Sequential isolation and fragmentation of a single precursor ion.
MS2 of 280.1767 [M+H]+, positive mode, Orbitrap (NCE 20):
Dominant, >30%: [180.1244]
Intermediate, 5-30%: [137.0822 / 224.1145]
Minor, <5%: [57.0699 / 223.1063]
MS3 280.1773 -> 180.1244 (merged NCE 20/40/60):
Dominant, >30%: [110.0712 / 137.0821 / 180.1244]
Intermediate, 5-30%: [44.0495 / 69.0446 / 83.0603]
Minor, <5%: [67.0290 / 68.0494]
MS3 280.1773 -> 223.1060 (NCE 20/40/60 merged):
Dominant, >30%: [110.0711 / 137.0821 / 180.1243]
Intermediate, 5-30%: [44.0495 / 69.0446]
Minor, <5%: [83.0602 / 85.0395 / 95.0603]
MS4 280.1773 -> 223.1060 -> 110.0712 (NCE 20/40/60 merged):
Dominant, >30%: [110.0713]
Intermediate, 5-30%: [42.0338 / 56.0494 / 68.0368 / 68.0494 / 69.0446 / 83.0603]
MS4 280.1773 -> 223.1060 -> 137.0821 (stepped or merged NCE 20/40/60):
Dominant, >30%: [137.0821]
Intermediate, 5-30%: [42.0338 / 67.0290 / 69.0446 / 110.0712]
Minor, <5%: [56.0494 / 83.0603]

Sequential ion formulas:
C13H22N5O2+ -(C5H8O2)-> C8H14N5+
C13H22N5O2+ -(C4H9)-> C9H13N5O2+ -(C3H4NO2)-> C6H9N4+
Formula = C13H21N5O2
Smiles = CC(C)(C)OC(=O)N1CCN(c2ncc(N)cn2)CC1
